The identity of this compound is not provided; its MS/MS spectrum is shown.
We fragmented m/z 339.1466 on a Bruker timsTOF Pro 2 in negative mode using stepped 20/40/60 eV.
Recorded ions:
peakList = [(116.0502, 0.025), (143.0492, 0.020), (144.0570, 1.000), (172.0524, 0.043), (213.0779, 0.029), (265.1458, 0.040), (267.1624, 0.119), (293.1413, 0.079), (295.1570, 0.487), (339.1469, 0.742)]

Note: [M-H]- assumed; M = 339.1466 + 1.0073 = 340.1539 Da.
51 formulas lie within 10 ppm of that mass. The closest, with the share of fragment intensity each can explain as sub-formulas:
C18H20N4O3 +1.0 ppm, 95%
C16H22F2N4S +1.6 ppm, 63%
C11H17FN10O2 +5.5 ppm, 60%
C16H17FN8 -6.3 ppm, 59%
m/z 295.1570 -> C17H19N4O- (from C18H20N4O3); no match within C16H22F2N4S.
C18H20N4O3 accounts for the largest share of fragment intensity and is selected (+1.0 ppm, RDBE 11).
What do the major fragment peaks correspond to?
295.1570 C17H19N4O-, loss of carbon dioxide (CO2)
293.1413 C17H17N4O-, loss of formic acid (or H2O + CO) (CH2O2)
267.1624 C16H19N4-, loss of C2O3
172.0524 C9H6N3O-, loss of C9H13NO2
144.0570 C8H6N3-, loss of C10H13NO3
Fragment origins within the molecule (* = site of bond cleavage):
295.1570 *C1CC2CCCCC2N1C(=O)c1ccc(-c2ncn[nH]2)cc1
293.1413 *C1CC2CCCCC2N1C(=O)c1ccc(-c2ncn[nH]2)cc1
172.0524 *C(=O)c1ccc(-c2ncn[nH]2)cc1
144.0570 *c1ccc(-c2ncn[nH]2)cc1
Our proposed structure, O=C(O)C1CC2CCCCC2N1C(=O)c1ccc(-c2ncn[nH]2)cc1, matches the formula C18H20N4O3.
